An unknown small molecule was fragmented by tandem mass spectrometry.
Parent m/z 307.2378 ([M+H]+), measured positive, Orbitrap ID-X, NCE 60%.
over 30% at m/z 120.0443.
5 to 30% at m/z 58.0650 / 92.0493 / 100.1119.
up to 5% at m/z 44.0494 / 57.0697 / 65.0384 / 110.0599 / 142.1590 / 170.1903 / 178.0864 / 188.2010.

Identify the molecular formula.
C18H30N2O2
Structure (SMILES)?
CCCCN(CCCC)CCCOC(=O)c1ccc(N)cc1
Compound:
butacaine
